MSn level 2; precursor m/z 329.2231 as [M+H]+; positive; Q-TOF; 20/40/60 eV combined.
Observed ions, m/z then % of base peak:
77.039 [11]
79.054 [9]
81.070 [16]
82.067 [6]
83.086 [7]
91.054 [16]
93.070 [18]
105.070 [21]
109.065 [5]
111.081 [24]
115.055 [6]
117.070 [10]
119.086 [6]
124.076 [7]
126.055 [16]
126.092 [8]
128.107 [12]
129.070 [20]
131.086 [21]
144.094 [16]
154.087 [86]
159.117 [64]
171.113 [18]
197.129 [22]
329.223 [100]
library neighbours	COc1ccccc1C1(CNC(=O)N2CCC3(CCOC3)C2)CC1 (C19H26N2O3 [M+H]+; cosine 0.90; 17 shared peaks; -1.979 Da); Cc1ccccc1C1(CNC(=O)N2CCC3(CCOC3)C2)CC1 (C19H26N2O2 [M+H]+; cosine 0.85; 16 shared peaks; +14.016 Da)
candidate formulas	C13H28N8S (+0.2 ppm), C20H28N2O2 (+2.3 ppm), C18H33O3P (-2.8 ppm), C14H30F2N2O4 (-4.7 ppm), C17H29F5 (-9.5 ppm); 20 CHNOPSFCl formulas within 10 ppm
formula	C20H28N2O2
precursor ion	C20H29N2O2+
diagnostic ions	91.054 = benzyl/tropylium
rdbe	8
name	N-{1-[2-(3-methylphenyl)cyclopropyl]ethyl}-2-oxa-7-azaspiro[4.4]nonane-7-carboxamide
smiles	C1CC2(CCN(C(=O)NC(C)C3CC3c3cccc(C)c3)C2)CO1
